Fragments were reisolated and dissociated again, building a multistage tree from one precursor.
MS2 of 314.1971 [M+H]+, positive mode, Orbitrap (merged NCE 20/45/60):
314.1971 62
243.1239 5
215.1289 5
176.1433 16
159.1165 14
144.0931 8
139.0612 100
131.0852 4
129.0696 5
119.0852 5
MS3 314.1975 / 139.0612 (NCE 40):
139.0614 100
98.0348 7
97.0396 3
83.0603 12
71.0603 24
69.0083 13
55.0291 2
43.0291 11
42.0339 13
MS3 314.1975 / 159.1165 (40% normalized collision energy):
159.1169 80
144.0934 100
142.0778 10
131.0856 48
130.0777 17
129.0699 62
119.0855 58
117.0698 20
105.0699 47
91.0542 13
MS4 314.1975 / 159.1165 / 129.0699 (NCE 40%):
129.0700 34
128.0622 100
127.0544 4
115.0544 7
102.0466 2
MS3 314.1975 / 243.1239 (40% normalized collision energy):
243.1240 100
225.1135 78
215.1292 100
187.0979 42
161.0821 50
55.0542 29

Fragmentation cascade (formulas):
C17H24N5O+, minus C12H17N gives C5H7N4O+
C17H24N5O+, minus C5H9N5O gives C12H15+, minus C2H6 gives C10H9+
FORMULA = C17H23N5O
SMILES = Cc1ccc(C2CCN(C(=O)Nc3nc(C)n(C)n3)C2)c(C)c1
